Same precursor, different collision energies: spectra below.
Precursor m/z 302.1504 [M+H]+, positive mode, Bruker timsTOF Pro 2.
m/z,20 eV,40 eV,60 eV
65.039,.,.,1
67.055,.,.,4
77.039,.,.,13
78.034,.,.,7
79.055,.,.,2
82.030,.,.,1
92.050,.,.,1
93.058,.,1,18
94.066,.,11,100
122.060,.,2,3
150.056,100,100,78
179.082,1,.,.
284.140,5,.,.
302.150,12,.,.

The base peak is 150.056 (C8H8NO2+) when the collision energy is low and 94.066 (C6H8N+) when it is high.
MolecularFormula:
C16H19N3O3
Canonical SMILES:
Cc1cc(C)c(C(=O)NCc2noc3c2CCCC3)c(=O)[nH]1
